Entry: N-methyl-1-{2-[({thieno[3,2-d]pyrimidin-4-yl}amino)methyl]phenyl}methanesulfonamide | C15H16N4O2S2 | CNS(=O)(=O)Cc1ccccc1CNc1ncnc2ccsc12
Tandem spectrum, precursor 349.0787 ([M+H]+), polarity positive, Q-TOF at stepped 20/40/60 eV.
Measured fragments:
ProductMz:
349.079 254.076 105.071 255.083 152.029 240.060 136.010 104.063
int:
100 21 21 18 16 13 11 9
ann:
[C15H17N4O2S2+] [C14H12N3S+] [C8H9+] [C14H13N3S+] [C6H6N3S+] [C13H10N3S+] [C6H4N2S+] [C8H8+]
